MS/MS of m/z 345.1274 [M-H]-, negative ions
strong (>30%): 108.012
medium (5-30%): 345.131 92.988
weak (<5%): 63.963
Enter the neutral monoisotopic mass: 346.1351. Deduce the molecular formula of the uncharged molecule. C18H22N2O3S. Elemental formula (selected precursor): C18H21N2O3S-. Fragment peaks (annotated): 108.012 C2H6NO2S-; 92.988 CH3NO2S-. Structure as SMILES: CNS(=O)(=O)CC(=O)N1CCCC1Cc1ccc2ccccc2c1. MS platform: Bruker timsTOF Pro 2. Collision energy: stepped 20/40/60 eV. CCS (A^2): 180.2.
